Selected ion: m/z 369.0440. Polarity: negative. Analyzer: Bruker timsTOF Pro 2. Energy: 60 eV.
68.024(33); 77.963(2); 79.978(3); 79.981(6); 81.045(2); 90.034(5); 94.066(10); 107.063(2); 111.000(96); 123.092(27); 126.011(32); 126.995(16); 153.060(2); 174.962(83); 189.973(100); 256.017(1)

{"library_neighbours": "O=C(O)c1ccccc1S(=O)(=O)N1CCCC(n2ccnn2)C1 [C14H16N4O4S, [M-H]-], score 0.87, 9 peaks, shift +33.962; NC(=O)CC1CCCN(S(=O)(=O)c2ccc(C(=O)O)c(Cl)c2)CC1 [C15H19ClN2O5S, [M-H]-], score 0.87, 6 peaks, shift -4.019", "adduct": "[M-H]-", "neutral_mass": "370.0503", "candidate_formulas": "C8H18F3N4O3PS2 (+0.7 ppm), C14H15ClN4O4S (+2.8 ppm), C11H14Cl2F2N6O2 (-2.9 ppm); 183 CHNOPSFCl formulas within 10 ppm", "formula": "C14H15ClN4O4S", "smiles": "C1CCC(n2ccnn2)CN1S(=O)(=O)c1cc(Cl)ccc1C(=O)O"}
